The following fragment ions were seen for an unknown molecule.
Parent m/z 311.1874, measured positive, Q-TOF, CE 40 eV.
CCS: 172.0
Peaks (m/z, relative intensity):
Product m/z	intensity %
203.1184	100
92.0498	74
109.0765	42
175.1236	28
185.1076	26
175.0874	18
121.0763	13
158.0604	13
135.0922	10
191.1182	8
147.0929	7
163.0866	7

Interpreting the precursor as [M+H]+ gives M = 311.1874 - 1.0073, i.e. 310.1801 Da.
Formula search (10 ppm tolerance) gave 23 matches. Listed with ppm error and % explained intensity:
C15H23FN4O2 -1.2 ppm, 89%
C18H22N4O +2.5 ppm, 98%
C16H27N2O2P -2.9 ppm, 87%
Of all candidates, C18H22N4O explains the product ions best (+2.5 ppm, RDBE 10).
MS2 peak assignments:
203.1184 C12H15N2O+, loss of C6H8N2
185.1076 C12H13N2+, loss of C6H10N2O
175.1236 C11H15N2+, loss of C7H8N2O
175.0874 C10H11N2O+, loss of C8H12N2
121.0763 C7H9N2+, loss of C11H14N2O
109.0765 C6H9N2+, loss of C12H14N2O
92.0498 C6H6N+, loss of C12H17N3O
Substructures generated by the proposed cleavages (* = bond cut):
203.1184 *C(=O)C1CCCN(Cc2ccccn2)C1
175.1236 *C1CCCN(Cc2ccccn2)C1
109.0765 *Nc1cccc(C)n1
The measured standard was N-(6-methylpyridin-2-yl)-1-[(pyridin-2-yl)methyl]piperidine-3-carboxamide (C18H22N4O), SMILES Cc1cccc(NC(=O)C2CCCN(Cc3ccccn3)C2)n1.
